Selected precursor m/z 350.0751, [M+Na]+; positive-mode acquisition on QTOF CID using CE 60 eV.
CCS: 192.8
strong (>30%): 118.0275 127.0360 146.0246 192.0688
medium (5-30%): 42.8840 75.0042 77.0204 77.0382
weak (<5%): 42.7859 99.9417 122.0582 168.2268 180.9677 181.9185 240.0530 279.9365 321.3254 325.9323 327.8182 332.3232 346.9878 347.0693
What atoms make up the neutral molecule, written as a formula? C14H15F2N3O2S
Assign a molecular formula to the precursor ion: C14H15F2N3NaO2S+
Annotated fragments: 127.0360 C7H5F2+; 77.0382 C6H5+
Which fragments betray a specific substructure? 77.0382 = phenyl
What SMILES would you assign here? O=S(=O)(Cc1ccc(F)cc1F)c1nnc2n1CCCCC2
Molecule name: 3-[(2,4-difluorophenyl)methanesulfonyl]-5H,6H,7H,8H,9H-[1,2,4]triazolo[4,3-a]azepine
